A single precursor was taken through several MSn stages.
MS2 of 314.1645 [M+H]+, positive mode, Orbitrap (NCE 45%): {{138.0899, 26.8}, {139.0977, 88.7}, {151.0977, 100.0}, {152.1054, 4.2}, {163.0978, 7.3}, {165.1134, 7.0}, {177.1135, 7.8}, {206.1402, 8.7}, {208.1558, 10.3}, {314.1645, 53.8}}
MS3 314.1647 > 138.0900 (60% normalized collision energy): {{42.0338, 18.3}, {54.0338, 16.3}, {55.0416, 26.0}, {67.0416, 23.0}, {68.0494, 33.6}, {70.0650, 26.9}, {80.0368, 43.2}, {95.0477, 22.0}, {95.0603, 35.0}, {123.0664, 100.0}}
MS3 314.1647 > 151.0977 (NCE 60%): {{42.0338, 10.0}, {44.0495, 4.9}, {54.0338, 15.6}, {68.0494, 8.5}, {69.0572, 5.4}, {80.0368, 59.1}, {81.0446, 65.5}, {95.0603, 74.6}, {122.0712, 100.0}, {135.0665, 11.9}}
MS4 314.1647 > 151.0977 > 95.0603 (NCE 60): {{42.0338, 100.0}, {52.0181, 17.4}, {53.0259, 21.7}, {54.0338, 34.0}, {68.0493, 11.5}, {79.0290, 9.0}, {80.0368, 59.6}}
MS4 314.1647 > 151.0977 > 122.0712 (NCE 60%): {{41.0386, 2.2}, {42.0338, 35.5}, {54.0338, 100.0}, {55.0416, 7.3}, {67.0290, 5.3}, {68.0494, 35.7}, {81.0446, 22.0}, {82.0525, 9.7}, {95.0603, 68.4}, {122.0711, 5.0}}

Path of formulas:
C13H24N5O2S+ -(C7H14NO2S)-> C6H10N4+
C13H24N5O2S+ -(C6H13NO2S)-> C7H11N4+ -(C2H4N2)-> C5H7N2+
C13H24N5O2S+ -(C6H13NO2S)-> C7H11N4+ -(CH3N)-> C6H8N3+
FORMULA: C13H23N5O2S
SMILES: CCCS(=O)(=O)N1CCN(c2cc(N(C)C)cnn2)CC1
